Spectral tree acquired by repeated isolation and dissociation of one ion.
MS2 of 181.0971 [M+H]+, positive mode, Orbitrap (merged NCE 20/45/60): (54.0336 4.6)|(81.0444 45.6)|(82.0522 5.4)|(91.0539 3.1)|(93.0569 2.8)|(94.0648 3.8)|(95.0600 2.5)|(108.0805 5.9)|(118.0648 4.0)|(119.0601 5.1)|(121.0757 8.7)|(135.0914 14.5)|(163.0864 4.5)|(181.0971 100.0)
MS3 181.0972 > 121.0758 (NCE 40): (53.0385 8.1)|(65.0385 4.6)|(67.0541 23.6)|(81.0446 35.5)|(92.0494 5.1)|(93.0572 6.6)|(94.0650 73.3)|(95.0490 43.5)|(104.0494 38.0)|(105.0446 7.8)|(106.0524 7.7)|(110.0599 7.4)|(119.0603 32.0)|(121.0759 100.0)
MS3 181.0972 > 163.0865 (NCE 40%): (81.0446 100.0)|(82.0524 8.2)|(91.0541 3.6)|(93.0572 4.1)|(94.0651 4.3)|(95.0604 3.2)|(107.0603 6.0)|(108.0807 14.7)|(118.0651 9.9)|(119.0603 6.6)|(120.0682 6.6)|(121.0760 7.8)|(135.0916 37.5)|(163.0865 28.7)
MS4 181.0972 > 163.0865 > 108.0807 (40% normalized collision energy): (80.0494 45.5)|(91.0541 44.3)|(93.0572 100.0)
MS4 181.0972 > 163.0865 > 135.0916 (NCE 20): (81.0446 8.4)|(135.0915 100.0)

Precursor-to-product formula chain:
C9H13N2O2+ -(C2H4O2)-> C7H9N2+
C9H13N2O2+ -(H2O)-> C9H11N2O+ -(C2HNO)-> C7H10N+
C9H13N2O2+ -(H2O)-> C9H11N2O+ -(CO)-> C8H11N2+
Which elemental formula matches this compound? C9H12N2O2
What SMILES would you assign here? O=C(O)CC1CCn2cncc2C1
